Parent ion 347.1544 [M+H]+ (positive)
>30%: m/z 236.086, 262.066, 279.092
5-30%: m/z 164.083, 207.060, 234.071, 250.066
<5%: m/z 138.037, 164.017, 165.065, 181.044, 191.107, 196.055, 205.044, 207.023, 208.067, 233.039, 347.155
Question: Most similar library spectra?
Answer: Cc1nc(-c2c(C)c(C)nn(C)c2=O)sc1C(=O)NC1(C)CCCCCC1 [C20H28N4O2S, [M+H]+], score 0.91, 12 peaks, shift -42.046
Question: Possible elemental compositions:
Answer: C17H22N4O2S (+2.2 ppm), C15H27N2O3PS (-2.5 ppm), C22H22N2S (-9.4 ppm); 68 CHNOPSFCl formulas within 10 ppm
Question: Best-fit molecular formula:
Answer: C17H22N4O2S
Question: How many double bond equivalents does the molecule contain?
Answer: 9
Question: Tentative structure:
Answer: Cc1nc(-c2c(C)c(C)nn(C)c2=O)sc1C(=O)NC(C)C1CC1
Question: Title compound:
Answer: N-(1-cyclopropylethyl)-4-methyl-2-(2,5,6-trimethyl-3-oxo-2,3-dihydropyridazin-4-yl)-1,3-thiazole-5-carboxamide
Question: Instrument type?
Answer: Bruker timsTOF Pro 2
Question: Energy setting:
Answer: 40 eV
Question: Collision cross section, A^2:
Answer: 186.2
